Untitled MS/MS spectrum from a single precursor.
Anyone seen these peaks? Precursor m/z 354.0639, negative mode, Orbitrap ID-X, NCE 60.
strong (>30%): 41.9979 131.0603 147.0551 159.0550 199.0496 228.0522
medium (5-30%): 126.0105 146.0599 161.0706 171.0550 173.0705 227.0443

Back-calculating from [M-H]-, 354.0639 + 1.0073 yields a neutral mass of 355.0712 Da.
Taking C18H14ClN3O3 from the 55 candidates at 5 ppm (-3.4 ppm error, RDBE 13).
Reading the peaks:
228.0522 C12H8N2O3-, loss of C6H5ClN
199.0496 C11H7N2O2-, loss of C7H6ClNO
173.0705 C10H9N2O-, loss of C8H4ClNO2
159.0550 C9H7N2O-, loss of C9H6ClNO2
147.0551 C8H7N2O-, loss of C10H6ClNO2
146.0599 C9H8NO-, loss of C9H5ClN2O2
131.0603 C8H7N2-, loss of C10H6ClNO3
126.0105 C6H5ClN-, loss of C12H8N2O3
41.9979 CNO-, loss of C17H13ClN2O2; cyanate
Here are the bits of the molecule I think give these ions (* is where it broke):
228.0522 *CC(=O)Nc1c(C(*)=O)oc2nc(C)cc(C)c12
199.0496 *CC(=O)Nc1c(*)oc2nc(C)cc(C)c12
159.0550 *Nc1c(*)oc2nc(C)cc(C)c12
146.0599 *c1oc2nc(C)cc(C)c2c1*
Everything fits O=C1c2oc3nc(C)cc(C)c3c2NC(=O)CN1c1cccc(Cl)c1, a C18H14ClN3O3 molecule.
